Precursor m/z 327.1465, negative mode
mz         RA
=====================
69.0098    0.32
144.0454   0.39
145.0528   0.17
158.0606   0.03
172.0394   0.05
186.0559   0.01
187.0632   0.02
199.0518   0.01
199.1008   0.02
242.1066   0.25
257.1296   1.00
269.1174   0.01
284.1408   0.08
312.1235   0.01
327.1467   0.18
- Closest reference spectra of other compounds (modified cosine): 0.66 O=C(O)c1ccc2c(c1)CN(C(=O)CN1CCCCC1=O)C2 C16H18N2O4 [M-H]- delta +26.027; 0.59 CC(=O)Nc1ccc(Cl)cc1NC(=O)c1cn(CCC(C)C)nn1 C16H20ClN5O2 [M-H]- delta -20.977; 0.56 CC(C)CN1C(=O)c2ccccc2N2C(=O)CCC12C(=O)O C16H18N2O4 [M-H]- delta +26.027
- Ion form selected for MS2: [M-H]-
- So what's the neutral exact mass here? 328.1535
- Which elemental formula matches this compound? C17H20N4O3
- Formula, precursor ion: C17H19N4O3-
- What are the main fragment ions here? 257.1296 C15H17N2O2-, 242.1066 C14H14N2O2-, 172.0394 C10H6NO2-, 158.0606 C10H8NO-, 144.0454 C9H6NO-, 69.0098 C2HN2O-
- Can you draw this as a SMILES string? COc1ccc2[nH]cc(CC(=O)NC(c3ncon3)C(C)C)c2c1
- Which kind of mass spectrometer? Bruker timsTOF Pro 2
- Which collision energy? stepped 20/40/60 eV
- CCS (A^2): 176.0
